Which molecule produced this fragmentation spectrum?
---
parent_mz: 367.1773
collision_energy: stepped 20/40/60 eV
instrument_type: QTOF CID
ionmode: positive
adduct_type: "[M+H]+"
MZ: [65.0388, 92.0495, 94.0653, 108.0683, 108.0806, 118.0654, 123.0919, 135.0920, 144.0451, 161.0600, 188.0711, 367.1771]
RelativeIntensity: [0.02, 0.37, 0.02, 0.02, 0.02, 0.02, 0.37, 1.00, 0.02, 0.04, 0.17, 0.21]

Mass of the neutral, [M+H]+ basis: 367.1773 - 1.0073 = 366.1700 Da
Neutral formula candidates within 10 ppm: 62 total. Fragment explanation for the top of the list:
C17H23FN4O4 -0.8 ppm, 100%
C18H27N2O4P -2.2 ppm, 100%
C20H22N4O3 +2.3 ppm, 100%
C19H27ClN2O3 -2.7 ppm, 100%
C15H23ClN8O +4.6 ppm, 100%
Candidate C20H22N4O3 preferred (+2.3 ppm, RDBE 12); candidates such as C17H23FN4O4 achieve the same coverage only with more heteroatom kinds.
Given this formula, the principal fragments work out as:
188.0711 C11H10NO2+, loss of C9H13N3O
135.0920 C8H11N2+, loss of C12H12N2O3
123.0919 C7H11N2+, loss of C13H12N2O3
92.0495 C6H6N+, loss of C14H17N3O3
Matched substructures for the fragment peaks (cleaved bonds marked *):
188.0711 *C(C)N1C(=O)c2ccc(C)cc2C1=O
135.0920 *Cc1cccnc1N(C)C
123.0919 *c1cccnc1N(C)C
92.0495 *Cc1cccnc1*
Identified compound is N-{[2-(dimethylamino)pyridin-3-yl]methyl}-2-(5-methyl-1,3-dioxo-2,3-dihydro-1H-isoindol-2-yl)propanamide; C20H22N4O3; c1ccc(CNC(=O)C(C)N2C(=O)c3ccc(C)cc3C2=O)c(N(C)C)n1
